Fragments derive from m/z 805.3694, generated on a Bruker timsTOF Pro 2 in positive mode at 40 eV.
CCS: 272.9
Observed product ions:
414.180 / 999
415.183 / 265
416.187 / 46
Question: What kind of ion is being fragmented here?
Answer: [2M+Na]+
Question: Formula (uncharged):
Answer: C23H25N3O3
